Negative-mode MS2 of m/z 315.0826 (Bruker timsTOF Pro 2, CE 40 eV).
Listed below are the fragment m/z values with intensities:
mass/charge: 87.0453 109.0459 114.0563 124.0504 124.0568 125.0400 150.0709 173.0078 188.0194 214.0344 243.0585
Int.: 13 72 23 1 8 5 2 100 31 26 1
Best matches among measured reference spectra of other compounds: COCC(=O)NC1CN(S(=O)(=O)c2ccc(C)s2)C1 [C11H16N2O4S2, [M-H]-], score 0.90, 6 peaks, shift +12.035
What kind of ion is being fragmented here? [M-H]-
Which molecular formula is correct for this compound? C13H17FN2O4S
Which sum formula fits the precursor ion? C13H16FN2O4S-
For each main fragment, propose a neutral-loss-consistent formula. 188.0194 C7H7FNO2S-, 173.0078 C7H6FO2S-, 109.0459 C7H6F-
Q: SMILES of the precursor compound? c1c(S(=O)(=O)N2CC(NC(=O)COC)C2)ccc(F)c1C
